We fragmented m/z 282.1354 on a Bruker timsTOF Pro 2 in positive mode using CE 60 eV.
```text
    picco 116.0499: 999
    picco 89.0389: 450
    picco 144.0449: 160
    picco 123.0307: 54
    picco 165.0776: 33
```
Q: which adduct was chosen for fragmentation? [M+H]+
Best-fit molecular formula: C15H15N5O
What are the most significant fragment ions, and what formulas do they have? 165.0776 C7H9N4O+, 144.0449 C9H6NO+, 123.0307 C4H3N4O+, 116.0499 C8H6N+
RDB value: 11
What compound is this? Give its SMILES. O=C(Nc1nnc2n1CCCC2)c1cc2ccccn2c1
